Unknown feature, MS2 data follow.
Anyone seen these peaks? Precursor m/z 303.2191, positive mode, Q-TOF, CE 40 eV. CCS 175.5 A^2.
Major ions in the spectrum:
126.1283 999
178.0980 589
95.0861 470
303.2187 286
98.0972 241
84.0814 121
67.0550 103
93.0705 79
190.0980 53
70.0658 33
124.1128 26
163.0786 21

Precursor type [M+H]+; M(neutral) = 303.2191 - 1.0073 = 302.2118 Da.
Tolerance 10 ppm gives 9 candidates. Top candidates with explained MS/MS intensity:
C14H27FN4O2 +0.1 ppm, 62%
C15H31N2O2P -1.6 ppm, 62%
C17H26N4O +3.8 ppm, 85%
C14H30N4OS -7.3 ppm, 62%
C10H23FN10 +8.9 ppm, 62%
Fragment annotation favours C17H26N4O, with a +3.8 ppm error and RDBE of 7.
Taking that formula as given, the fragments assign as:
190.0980 C10H12N3O+, loss of C7H15N
178.0980 C9H12N3O+, loss of C8H15N
126.1283 C8H16N+, loss of C9H11N3O
98.0972 C6H12N+, loss of C11H15N3O
95.0861 C7H11+, loss of C10H16N4O
93.0705 C7H9+, loss of C10H18N4O
84.0814 C5H10N+, loss of C12H17N3O; tetrahydropyridinium (piperidine type)
70.0658 C4H8N+, loss of C13H19N3O
67.0550 C5H7+, loss of C12H20N4O
Fragment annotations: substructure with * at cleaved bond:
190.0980 *Cn1nc(CC)c(CC)c(C#N)c1=O
178.0980 *n1nc(CC)c(CC)c(C#N)c1=O
126.1283 *CCC1CCCCN1C
98.0972 *C1CCCCN1C
So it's N#Cc1c(CC)c(CC)nn(CCC2CCCCN2C)c1=O, which fits C17H26N4O.
